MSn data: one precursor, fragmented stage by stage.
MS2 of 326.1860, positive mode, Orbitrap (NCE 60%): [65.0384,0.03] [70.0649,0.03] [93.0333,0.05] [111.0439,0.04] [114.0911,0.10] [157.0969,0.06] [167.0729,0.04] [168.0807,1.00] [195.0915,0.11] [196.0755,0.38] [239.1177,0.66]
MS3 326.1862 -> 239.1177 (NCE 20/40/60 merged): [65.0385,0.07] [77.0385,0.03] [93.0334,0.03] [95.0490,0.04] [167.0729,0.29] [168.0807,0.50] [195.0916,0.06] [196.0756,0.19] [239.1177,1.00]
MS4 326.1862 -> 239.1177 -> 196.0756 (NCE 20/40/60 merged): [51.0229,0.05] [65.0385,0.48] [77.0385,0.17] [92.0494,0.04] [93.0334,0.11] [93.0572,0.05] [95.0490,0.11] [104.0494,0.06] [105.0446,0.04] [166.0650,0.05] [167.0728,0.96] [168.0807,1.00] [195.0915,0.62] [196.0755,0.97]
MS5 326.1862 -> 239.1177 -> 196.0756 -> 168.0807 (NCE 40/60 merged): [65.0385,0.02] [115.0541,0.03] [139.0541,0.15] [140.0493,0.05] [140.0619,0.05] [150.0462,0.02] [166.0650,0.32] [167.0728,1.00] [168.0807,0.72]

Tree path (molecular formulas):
C19H24N3O2+ -(C4H9NO)-> C15H15N2O+ -(C2H5N)-> C13H10NO+ -(CO)-> C12H10N+
1. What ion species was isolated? [M+H]+
2. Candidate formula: C19H23N3O2
3. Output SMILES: c1ccccc1N(C(=O)NCCN1CCOCC1)c1ccccc1
